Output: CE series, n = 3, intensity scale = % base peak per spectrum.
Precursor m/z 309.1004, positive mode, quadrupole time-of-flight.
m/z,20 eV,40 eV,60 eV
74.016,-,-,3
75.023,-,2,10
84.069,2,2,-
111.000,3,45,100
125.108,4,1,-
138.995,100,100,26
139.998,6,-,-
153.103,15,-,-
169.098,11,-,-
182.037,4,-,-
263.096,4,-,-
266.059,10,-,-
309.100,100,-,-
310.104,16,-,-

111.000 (C6H4Cl+) becomes the base peak at high energy, while 138.995 (C7H4ClO+) holds that role at low energy.
Adduct: [M+H]+
Formula: C15H17ClN2O3
Smiles: O=C1OCCC1N1CCN(C(=O)c2cccc(Cl)c2)CC1
